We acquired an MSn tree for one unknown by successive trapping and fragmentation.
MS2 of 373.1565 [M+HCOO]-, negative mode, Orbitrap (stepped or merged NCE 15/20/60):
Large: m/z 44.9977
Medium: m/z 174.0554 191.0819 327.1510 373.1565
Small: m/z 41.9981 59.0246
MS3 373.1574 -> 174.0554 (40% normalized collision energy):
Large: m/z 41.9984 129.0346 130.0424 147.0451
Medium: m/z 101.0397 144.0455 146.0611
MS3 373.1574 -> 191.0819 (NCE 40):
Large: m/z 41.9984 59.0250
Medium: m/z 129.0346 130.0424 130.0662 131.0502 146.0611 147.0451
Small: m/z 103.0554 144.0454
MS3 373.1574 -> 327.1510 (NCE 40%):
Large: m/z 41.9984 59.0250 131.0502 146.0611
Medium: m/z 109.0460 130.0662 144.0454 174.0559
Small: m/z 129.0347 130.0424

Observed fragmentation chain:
C20H22FN2O4- -(C10H14FNO2)-> C10H8NO2-
C20H22FN2O4- -(C10H11FO2)-> C10H11N2O2-
C20H22FN2O4- -(CH2O2)-> C19H20FN2O2-
Formula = C19H21FN2O2
Smiles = CC(Cc1ccccc1F)NC(=O)NC1Cc2ccccc2C1O
Name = rac-1-[1-(2-fluorophenyl)propan-2-yl]-3-[(1R,2R)-1-hydroxy-2,3-dihydro-1H-inden-2-yl]urea
